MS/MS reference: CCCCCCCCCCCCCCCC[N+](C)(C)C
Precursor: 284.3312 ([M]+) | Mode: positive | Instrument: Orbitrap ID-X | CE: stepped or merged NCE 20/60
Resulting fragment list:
{"peakList": [[41.0384, 3], [43.0541, 3], [44.0493, 7], [57.0696, 14], [58.0648, 5], [60.0804, 46], [71.0851, 3], [284.3313, 100]]}
